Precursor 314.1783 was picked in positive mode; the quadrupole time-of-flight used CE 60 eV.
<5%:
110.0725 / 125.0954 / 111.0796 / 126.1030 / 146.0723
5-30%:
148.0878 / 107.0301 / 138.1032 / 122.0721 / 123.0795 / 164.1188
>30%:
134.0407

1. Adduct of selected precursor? [M+H]+
2. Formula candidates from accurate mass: C17H20FN5 (+2.4 ppm), C9H24FN7O2S (+4.5 ppm), C10H25FN5O3P (+10.0 ppm); 25 CHNOPSFCl formulas within 10 ppm
3. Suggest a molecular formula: C17H20FN5
4. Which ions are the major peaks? 164.1188 C9H14N3+; 148.0878 C8H10N3+; 138.1032 C7H12N3+; 134.0407 C8H5FN+; 123.0795 C6H9N3+; 122.0721 C6H8N3+; 110.0725 C5H8N3+; 107.0301 C7H4F+
5. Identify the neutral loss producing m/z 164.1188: C8H7FN2
6. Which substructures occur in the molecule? secondary amine, nitrile, benzene ring, aryl fluoride
7. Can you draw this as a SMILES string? C(NC1CCc2nc(C(C)C)nn2C1)c1cc(C#N)ccc1F
8. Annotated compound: 4-fluoro-3-({[2-(propan-2-yl)-5H,6H,7H,8H-[1,2,4]triazolo[1,5-a]pyridin-6-yl]amino}methyl)benzonitrile
